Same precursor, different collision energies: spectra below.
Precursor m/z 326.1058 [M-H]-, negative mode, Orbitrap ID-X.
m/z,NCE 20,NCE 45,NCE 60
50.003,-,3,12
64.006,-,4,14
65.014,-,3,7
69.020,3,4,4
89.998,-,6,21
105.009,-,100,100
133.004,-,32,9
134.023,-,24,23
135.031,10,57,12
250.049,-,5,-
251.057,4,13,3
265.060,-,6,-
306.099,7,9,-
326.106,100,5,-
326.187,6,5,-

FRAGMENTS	251.057 C13H7N4O2-; 135.031 C5H3N4O-; 134.023 C5H2N4O-
FORMULA	C16H14FN5O2
SMILES	c1(=O)[nH]cnc2n[nH]c(C(=O)N(Cc3ccccc3F)C3CC3)c12
